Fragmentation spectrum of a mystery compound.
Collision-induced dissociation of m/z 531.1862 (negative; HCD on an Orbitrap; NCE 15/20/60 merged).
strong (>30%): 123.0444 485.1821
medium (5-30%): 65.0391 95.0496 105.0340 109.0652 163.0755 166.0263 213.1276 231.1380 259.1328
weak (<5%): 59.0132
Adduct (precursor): [M+HCOO]-. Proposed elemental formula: C26H30O9. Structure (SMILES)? CC1(C)OC2CC(=O)OCC23C1C(=O)C(O)C1(C)C3CCC2(C)C(c3ccoc3)OC(=O)C3OC321. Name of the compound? Rutaevin. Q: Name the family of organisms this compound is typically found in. Rutaceae.
